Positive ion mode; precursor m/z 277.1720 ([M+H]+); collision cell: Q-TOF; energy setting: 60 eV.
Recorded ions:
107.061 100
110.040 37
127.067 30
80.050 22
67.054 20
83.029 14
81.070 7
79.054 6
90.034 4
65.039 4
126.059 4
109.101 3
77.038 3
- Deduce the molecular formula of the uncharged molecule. C16H21FN2O
- Putative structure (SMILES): CC(=O)Nc1cc(NC2CCC3CCCC32)ccc1F
- Name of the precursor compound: rac-N-(5-{[(3aR,6aR)-octahydropentalen-1-yl]amino}-2-fluorophenyl)acetamide
